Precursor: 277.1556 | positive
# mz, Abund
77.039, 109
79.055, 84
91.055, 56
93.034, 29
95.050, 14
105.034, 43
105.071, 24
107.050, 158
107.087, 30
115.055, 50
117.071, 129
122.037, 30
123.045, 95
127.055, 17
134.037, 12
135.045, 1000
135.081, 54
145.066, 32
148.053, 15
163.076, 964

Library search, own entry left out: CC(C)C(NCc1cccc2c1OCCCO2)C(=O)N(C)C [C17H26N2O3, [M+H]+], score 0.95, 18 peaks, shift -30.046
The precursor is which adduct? [M+H]+
Which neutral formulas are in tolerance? C15H20N2O3 (+3.4 ppm), C10H20F4N2O2 (+8.1 ppm), C12H24N2O3S (-8.8 ppm), C8H17FN8O2 (+9.0 ppm); 15 CHNOPSFCl formulas within 10 ppm
Elemental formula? C15H20N2O3
Top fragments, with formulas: 163.076 C10H11O2+, 135.045 C8H7O2+, 117.071 C9H9+, 107.050 C7H7O+, 77.039 C6H5+
Chemical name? 3-{[(3,4-dihydro-2H-1,5-benzodioxepin-6-yl)methyl]amino}piperidin-2-one
Annotated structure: O=C1NCCCC1NCc1cccc2c1OCCCO2
Which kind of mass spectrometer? Bruker timsTOF Pro 2
Which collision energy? 40 eV
Collision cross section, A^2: 163.6
